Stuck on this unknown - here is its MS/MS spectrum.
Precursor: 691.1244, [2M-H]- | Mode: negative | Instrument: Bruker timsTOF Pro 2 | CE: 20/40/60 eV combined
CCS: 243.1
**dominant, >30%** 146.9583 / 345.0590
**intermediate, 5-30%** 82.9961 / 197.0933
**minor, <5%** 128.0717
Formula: C13H18N2O5S2
Smiles: CN(CC(=O)NC1(C(=O)O)CCCC1)S(=O)(=O)c1cccs1
